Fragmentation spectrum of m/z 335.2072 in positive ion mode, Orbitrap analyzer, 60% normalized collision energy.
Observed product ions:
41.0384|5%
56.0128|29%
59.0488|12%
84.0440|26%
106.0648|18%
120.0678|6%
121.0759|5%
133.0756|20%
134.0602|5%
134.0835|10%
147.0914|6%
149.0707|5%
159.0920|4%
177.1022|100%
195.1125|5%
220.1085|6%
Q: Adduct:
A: [M+H]+
Q: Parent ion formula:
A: C17H27N4O3+
Q: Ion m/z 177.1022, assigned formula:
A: C10H13N2O+
Q: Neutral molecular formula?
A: C17H26N4O3
Q: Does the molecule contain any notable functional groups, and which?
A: aniline nitrogen; urea; pyridine; morpholine
Q: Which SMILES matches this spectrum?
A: CC1CN(C(=O)NCc2cccc(N3CCOCC3)n2)C(C)CO1
